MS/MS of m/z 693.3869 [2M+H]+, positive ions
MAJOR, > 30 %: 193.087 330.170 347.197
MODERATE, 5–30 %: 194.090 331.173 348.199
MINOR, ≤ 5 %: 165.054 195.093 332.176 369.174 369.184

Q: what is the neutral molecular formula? C19H26N2O4. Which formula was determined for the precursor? C38H53N4O8+. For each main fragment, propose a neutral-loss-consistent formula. 347.197 C19H27N2O4+, 330.170 C19H24NO4+, 193.087 C11H13O3+, 165.054 C9H9O3+. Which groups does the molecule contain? amide, benzene ring. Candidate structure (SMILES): CCOc1ccc(C(=O)NC2C3CCC(C3)C2C(N)=O)cc1OCC. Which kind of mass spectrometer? Bruker timsTOF Pro 2. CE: 20/40/60 eV combined. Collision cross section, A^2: 263.0.
